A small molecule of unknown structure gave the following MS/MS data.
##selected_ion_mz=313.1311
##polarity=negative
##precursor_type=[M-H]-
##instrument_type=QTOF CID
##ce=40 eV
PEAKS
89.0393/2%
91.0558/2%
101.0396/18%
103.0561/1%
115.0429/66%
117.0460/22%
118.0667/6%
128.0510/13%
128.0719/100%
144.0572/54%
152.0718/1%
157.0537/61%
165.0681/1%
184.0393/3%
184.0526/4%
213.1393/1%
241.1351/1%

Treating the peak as [M-H]- leaves a neutral of 313.1311 + 1.0073 = 314.1384 Da.
With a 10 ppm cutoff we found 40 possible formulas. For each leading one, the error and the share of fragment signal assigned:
C16H18N4O3 +1.5 ppm, 100%
C14H23N2O4P -3.7 ppm, 99%
C9H15FN10O2 +6.5 ppm, 100%
Candidate C16H18N4O3 preferred (+1.5 ppm, RDBE 10); candidates such as C9H15FN10O2 achieve the same coverage only with more heteroatom kinds.
Going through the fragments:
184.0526 C10H6N3O-, loss of C6H11NO2
144.0572 C8H6N3-, loss of C8H11NO3
128.0719 C6H10NO2-, loss of C10H7N3O
118.0667 C8H8N-, loss of C8H9N3O3
115.0429 C8H5N-, loss of C8H12N3O3
Interpreted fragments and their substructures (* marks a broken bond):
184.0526 *C(=O)Cn1cc(-c2ccccc2)nn1
144.0572 *n1cc(-c2ccccc2)nn1
128.0719 *N1CCCCC1C(=O)O
Formula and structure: C16H18N4O3; O=C(O)C1CCCCN1C(=O)Cn1cc(-c2ccccc2)nn1
